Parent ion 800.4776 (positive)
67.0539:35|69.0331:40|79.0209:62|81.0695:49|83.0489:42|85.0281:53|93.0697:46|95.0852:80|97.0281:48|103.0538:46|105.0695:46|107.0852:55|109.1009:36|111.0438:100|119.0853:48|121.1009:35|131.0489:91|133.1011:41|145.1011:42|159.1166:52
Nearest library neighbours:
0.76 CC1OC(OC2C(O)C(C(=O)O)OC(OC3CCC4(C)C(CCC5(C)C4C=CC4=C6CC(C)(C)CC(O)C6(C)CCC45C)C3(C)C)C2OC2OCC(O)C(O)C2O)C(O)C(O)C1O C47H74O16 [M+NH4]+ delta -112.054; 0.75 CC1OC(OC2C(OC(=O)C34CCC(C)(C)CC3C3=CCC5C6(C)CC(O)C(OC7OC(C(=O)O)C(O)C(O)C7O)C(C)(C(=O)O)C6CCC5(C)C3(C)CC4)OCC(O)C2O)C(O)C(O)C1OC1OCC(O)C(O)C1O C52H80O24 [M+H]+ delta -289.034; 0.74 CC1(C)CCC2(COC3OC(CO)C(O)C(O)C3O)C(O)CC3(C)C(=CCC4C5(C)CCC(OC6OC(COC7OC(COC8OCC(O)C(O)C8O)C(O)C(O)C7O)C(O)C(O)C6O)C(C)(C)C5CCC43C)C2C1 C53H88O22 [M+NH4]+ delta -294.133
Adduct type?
[M+NH4]+
What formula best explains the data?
C41H66O14
Main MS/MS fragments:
159.1166 C12H15+, 111.0438 C6H7O2+, 107.0852 C8H11+, 95.0852 C7H11+, 85.0281 C4H5O2+
List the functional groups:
carboxylic acid, alcohol, glycoside, steroid-type tetracycle
Suggested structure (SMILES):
CC(=CCCC(C)C1CC(O)C2(C)C3CCC4C(C)(C)C(OC5OCC(O)C(O)C5OC5OC(CO)C(O)C(O)C5O)CCC45CC35CC(O)C12C)C(=O)O
Instrument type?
Orbitrap ID-X
Which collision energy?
NCE 60
